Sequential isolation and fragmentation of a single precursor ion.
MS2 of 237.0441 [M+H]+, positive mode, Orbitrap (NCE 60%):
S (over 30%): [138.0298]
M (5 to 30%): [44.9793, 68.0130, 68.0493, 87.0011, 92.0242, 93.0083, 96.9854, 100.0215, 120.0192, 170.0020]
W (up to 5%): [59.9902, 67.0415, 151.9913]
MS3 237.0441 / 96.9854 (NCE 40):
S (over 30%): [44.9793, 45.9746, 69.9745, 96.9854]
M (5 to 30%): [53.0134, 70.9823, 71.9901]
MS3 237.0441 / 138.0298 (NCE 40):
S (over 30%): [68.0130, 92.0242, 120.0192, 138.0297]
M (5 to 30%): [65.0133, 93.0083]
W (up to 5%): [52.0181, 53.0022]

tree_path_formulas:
C9H9N4O2S+, minus C6H8N2O2 gives C3HN2S+
Question: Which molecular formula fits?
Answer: C9H8N4O2S
Question: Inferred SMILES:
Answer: O=C(O)c1cn(-c2nc(C3CC3)ns2)cn1
